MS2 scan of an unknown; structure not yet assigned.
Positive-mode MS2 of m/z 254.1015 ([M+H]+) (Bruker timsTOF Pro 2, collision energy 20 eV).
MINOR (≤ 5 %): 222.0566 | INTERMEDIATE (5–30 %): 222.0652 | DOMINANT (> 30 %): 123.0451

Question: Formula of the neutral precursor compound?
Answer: C12H15NO5
Question: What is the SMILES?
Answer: C(=O)(O)C1COCCN1C(=O)c1cc(C)oc1C
